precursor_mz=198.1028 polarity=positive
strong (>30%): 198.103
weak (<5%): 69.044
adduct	[M+H]+
neutral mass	197.0953
formula	C12H11N3
rdbe	9
class	Benzenoids > Benzene and substituted derivatives > Styrenes
smiles	Nc1nccc(C=Cc2ccccc2)n1
instrument	Orbitrap ID-X
collision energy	NCE 20
